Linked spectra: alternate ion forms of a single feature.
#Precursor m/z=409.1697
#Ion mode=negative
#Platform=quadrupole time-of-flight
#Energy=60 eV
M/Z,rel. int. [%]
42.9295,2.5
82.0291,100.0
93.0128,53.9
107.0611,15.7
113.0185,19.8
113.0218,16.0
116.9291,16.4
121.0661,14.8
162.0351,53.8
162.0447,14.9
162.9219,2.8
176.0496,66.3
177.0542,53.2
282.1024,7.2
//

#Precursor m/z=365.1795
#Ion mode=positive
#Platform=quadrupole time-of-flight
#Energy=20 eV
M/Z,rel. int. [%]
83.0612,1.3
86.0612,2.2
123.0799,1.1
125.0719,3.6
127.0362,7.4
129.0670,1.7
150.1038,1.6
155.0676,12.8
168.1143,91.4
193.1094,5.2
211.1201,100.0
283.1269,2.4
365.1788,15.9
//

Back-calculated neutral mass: 364.1715 from 409.1697 as [M+HCOO]-, 364.1722 from 365.1795 as [M+H]+.
Formula	C18H22F2N4O2
Fragments	from the [M+H]+ precursor, 211.1201 C9H15N4O2+; 155.0676 C9H9F2+; 127.0362 C7H5F2+
Smiles	Fc1ccc(C(CC)NC(=O)N2CCOC(c3cnn(C)c3)C2)c(F)c1
